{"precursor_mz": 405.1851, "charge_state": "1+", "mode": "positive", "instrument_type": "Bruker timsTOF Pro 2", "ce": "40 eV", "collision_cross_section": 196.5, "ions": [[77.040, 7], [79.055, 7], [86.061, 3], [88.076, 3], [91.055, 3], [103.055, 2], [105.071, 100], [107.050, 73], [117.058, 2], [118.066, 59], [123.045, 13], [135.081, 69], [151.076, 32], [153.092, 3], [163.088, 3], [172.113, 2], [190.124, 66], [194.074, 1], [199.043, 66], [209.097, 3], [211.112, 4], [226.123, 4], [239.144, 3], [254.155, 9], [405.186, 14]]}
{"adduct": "[M+H]+", "formula": "C21H28N2O4S", "smiles": "CCOc1ccc(S(=O)(=O)NCc2ccccc2CN2CCC(O)C2)c(C)c1"}
